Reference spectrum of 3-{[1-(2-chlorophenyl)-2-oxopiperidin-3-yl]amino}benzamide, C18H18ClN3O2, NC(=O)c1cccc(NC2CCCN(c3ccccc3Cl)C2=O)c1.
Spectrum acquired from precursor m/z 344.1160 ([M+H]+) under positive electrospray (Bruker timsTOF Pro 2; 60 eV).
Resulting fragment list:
**>30%** 208.053 [C11H11ClNO+],130.066 [C9H8N+],138.011 [C7H5ClN+],144.082 [C10H10N+]
**5-30%** 120.045 [C7H6NO+],180.059 [C10H11ClN+],131.074 [C9H9N+],92.051 [C6H6N+],194.038 [C10H9ClNO+],118.065 [C8H8N+],147.056 [C8H7N2O+],117.058 [C8H7N+],111.000 [C6H4Cl+],129.058 [C9H7N+],140.027 [C7H7ClN+],189.103
Collision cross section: 176.1
